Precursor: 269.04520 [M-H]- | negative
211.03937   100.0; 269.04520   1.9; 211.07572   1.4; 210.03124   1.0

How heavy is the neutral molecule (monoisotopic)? 270.0528
Give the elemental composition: C15H10O5
Precursor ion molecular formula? C15H9O5-
Structure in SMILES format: O=C(O)COc1ccc2c(=O)c3ccccc3oc2c1
Instrument: Orbitrap ID-X
Which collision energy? stepped or merged NCE 15/20/60
